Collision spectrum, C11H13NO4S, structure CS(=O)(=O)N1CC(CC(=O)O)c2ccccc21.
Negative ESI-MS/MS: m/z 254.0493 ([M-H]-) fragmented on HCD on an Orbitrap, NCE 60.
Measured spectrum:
130.066(100)(C9H8N-) 63.962(98)(O2S-) 76.970(77)(CHO2S-) 78.985(51)(CH3O2S-) 132.081(25)(C9H10N-) 116.050(13)(C8H6N-) 48.975(4)(HOS-) 41.998(4)
